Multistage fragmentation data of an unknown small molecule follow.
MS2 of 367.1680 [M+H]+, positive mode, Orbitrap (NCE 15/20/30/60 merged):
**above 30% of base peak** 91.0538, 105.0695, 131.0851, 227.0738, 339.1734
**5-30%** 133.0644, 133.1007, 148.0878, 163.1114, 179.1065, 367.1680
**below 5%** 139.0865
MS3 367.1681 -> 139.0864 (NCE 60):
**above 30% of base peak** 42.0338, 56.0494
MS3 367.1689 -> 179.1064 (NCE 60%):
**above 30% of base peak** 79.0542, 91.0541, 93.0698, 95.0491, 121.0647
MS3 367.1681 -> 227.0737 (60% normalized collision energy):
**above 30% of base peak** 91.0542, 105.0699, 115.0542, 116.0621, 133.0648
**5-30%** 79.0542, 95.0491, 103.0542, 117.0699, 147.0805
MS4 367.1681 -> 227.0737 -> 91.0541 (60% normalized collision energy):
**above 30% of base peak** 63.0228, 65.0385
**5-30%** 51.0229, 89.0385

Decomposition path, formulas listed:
C18H27N2O4S+ -(C11H16O3S)-> C7H11N2O+
C18H27N2O4S+ -(C7H12N2O)-> C11H15O3S+ -(C4H8O3S)-> C7H7+
formula	C18H26N2O4S
smiles	S(=O)(=O)(c1cc(C(C)C)c(OC)cc1C)N1CCN(C2CC2)C(=O)C1
